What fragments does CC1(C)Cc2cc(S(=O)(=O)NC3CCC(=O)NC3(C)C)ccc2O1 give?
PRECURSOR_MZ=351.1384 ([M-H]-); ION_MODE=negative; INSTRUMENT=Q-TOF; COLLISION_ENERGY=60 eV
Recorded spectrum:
peak_mz	height [%]	label
226.0549	100	C10H12NO3S-
147.0813	33	C10H11O-
146.0738	19	C10H10O-
77.9646	15	NO2S-
162.0682	9
147.0681	8
79.9807	7	H2NO2S-
107.0369	5
211.0431	5	C10H11O3S-
78.9726	4	HNO2S-
120.0455	4
161.0848	4
162.0925	2
210.0370	2
